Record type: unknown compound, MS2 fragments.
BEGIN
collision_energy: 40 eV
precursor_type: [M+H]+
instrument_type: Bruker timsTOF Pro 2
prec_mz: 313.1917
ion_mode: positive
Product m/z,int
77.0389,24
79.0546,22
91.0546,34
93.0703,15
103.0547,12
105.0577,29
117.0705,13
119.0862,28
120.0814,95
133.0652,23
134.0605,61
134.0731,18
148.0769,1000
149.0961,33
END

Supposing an [M+H]+ ion, M works out to 313.1917 - 1.0073 = 312.1844 Da.
Accurate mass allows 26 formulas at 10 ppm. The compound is C19H24N2O2 (+2.1 ppm, 9 rings plus double bonds).
Working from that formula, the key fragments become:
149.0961 C10H13O+, loss of C9H12N2O
148.0769 C9H10NO+, loss of C10H15NO
134.0605 C8H8NO+, loss of C11H17NO
120.0814 C8H10N+, loss of C11H15NO2
91.0546 C7H7+, loss of C12H18N2O2; benzyl/tropylium
Structural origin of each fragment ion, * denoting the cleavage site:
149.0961 *CCc1cc(C)ccc1OC
148.0769 *C(=O)c1ccc(N(C)C)cc1
120.0814 *c1ccc(N(C)C)cc1
91.0546 *c1ccc(C)cc1*
Which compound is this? 4-(dimethylamino)-N-[2-(2-methoxy-5-methylphenyl)ethyl]benzamide, C19H24N2O2, SMILES COc1ccc(C)cc1CCNC(=O)c1ccc(N(C)C)cc1.
